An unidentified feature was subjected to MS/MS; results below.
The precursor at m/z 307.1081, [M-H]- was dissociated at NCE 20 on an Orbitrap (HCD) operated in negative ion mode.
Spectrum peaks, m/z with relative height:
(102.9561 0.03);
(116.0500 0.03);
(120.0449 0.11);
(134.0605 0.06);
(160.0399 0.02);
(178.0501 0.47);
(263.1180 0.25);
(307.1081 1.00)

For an [M-H]- ion, the uncharged species has mass 307.1081 + 1.0073 = 308.1154 Da.
The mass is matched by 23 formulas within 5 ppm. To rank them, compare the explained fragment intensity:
C18H16N2O3 -2.3 ppm, 97%
C9H18FN6O3P -2.7 ppm, 97%
C8H14F2N8O3 -1.0 ppm, 69%
C6H16F4N8S -0.3 ppm, 51%
Rather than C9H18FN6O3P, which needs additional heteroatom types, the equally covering C18H16N2O3 is selected (-2.3 ppm, RDBE 12).
So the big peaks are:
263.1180 C17H15N2O-, loss of carbon dioxide (CO2)
178.0501 C9H8NO3-, loss of C9H7N
134.0605 C8H8NO-, loss of C10H7NO2
120.0449 C7H6NO-, loss of C11H9NO2
Substructures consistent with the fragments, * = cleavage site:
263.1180 *C(Cc1c[nH]c2ccccc12)NC(=O)c1ccccc1
178.0501 *C(NC(=O)c1ccccc1)C(=O)O
134.0605 *C(*)NC(=O)c1ccccc1
120.0449 *NC(=O)c1ccccc1
So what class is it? Benzenoids > Benzene and substituted derivatives
What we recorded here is N-benzoyltryptophan, with formula C18H16N2O3 and SMILES [nH]1cc(CC(NC(=O)c2ccccc2)C(=O)O)c2ccccc12.
